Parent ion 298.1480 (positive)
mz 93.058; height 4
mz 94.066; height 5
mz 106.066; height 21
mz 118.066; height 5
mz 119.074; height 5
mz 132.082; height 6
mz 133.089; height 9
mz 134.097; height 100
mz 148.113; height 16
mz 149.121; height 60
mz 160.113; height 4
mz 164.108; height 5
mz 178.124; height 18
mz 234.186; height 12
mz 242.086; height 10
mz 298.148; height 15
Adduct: [M+H]+
Candidate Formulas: C15H21ClFN3 (-0.3 ppm), C15H23NO3S (+2.9 ppm), C16H16FN5 (+5.9 ppm), C12H21F2NO5 (+6.5 ppm), C8H20FN7O2S (+8.1 ppm); 19 CHNOPSFCl formulas within 10 ppm
Formula: C15H23NO3S
Neutral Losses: C4H8 (butene) to 242.086
Groups: aniline nitrogen, sulfonamide, benzene ring
Smiles: c1(C(C)(C)C)ccc(NS(=O)(=O)CC2CCCO2)cc1
Instrument: Bruker timsTOF Pro 2
Collision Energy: 20/40/60 eV combined
Ccs: 171.8
